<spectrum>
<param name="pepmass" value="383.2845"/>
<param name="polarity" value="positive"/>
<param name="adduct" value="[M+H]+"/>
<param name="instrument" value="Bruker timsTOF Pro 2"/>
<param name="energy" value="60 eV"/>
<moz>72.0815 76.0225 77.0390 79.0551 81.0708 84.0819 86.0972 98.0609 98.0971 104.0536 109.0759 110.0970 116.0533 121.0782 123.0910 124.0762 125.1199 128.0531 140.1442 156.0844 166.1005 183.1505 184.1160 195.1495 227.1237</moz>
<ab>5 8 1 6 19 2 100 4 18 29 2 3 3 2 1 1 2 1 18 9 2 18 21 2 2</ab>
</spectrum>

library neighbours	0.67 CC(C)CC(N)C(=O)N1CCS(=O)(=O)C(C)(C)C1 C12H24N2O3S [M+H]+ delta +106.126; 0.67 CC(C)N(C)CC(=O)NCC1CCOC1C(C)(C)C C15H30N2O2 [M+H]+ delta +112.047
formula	C20H38N4OS
smiles	CC(C)(CNC(=O)NCC1(N2CCSCC2)CCCC1)N1CCCCC1
